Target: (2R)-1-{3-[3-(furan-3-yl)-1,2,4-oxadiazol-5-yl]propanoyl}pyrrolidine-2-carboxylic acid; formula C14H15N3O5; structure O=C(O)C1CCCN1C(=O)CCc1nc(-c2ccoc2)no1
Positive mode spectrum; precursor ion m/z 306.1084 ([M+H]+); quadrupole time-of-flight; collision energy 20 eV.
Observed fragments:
Large:
191.0456, 198.0775
Medium:
70.0659, 116.0707, 120.0516, 163.0501, 260.1029
Collision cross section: 165.6
